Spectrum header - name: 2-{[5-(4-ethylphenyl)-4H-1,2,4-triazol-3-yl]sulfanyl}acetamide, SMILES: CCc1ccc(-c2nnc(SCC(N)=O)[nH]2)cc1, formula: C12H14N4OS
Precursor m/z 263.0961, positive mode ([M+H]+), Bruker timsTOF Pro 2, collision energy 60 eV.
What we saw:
m/z (Th):
159.0802, 146.0706, 132.0813, 131.0735, 130.0653, 117.0577, 116.0498, 105.0699, 104.0499, 103.0541, 90.0469, 89.0389, 87.0012, 84.9854, 79.0545, 77.0384
rel. int.:
3, 4, 100, 4, 3, 81, 46, 6, 6, 3, 16, 10, 2, 5, 5, 8
ion:
-, C8H8N3+, -, -, -, -, -, C8H9+, -, C8H7+, C7H6+, C7H5+, -, C2HN2S+, C6H7+, C6H5+
CCS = 161.1
